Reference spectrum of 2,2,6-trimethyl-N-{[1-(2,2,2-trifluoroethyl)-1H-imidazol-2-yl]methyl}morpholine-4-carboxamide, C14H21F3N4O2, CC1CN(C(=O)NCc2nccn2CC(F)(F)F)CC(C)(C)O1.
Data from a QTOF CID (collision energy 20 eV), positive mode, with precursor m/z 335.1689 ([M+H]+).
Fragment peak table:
#1 130.1232 ... 34
#2 163.0482 ... 6
#3 206.0542 ... 100
#4 335.1694 ... 9
CCS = 178.0
